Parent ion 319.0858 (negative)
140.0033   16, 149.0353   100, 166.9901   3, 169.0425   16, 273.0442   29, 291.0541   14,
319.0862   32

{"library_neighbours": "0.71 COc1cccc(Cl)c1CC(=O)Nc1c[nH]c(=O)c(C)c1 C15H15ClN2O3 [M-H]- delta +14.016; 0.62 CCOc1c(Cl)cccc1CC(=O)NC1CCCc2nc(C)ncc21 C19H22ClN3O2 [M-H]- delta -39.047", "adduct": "[M-H]-", "neutral_mass": "320.0928", "candidate_formulas": "C8H19Cl2FN6O2 (+0.1 ppm), C16H17ClN2O3 (+1.0 ppm), C12H18F2N4S2 (-3.2 ppm), C8H15F3N4O6 (-4.0 ppm); 76 CHNOPSFCl formulas within 10 ppm", "formula": "C16H17ClN2O3", "fragments": "291.0541 C14H12ClN2O3-, 273.0442 C14H10ClN2O2-, 169.0425 C9H10ClO-, 166.9901 C8H4ClO2-, 149.0353 C7H5N2O2-, 140.0033 C7H5ClO-", "smiles": "CCOc1c(Cl)cccc1CC(=O)Nc1c[nH]c(=O)c(C)c1", "instrument": "Bruker timsTOF Pro 2", "collision_energy": "20 eV", "ccs": "177.4"}
